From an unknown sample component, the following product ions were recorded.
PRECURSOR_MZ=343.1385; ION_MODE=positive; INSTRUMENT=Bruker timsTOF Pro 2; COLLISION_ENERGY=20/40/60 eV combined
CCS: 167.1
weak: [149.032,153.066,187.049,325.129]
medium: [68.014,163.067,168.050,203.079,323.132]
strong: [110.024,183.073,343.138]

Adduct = [M+H]+
Neutral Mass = 342.1304
Fragments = 203.079 C9H10F3N2+, 183.073 C9H9F2N2+, 110.024 C5H4NO2+
Formula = C15H17F3N4O2
Groups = amide; imidazole; trifluoromethyl
Smiles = Cc1ocnc1C(=O)N(C)CC1CCc2nc(C(F)(F)F)cn2C1
Name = N,5-dimethyl-N-{[2-(trifluoromethyl)-5H,6H,7H,8H-imidazo[1,2-a]pyridin-6-yl]methyl}-1,3-oxazole-4-carboxamide
